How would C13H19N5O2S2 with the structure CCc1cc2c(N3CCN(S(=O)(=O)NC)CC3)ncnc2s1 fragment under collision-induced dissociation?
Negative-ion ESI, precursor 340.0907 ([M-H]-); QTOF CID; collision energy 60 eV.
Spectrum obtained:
63.9647 : 12
93.9972 : 17 <CH4NO2S->
124.0221 : 6
161.0166 : 7
161.0191 : 7 <C8H5N2S->
162.0134 : 61 <C7H4N3S->
162.0250 : 13 <C8H6N2S->
163.0211 : 100
176.0276 : 12
177.0494 : 40 <C9H9N2S->
178.0446 : 85 <C8H8N3S->
188.0270 : 36
